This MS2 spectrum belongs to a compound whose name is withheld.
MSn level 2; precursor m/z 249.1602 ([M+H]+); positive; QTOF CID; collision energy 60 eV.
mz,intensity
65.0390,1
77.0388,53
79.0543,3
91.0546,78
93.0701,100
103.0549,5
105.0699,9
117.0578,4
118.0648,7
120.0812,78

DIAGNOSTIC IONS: 91.0546 = benzyl/tropylium, 77.0388 = phenyl
FORMULA: C14H20N2O2
SMILES: CC(=O)NCc1ccccc1CN1CCOCC1
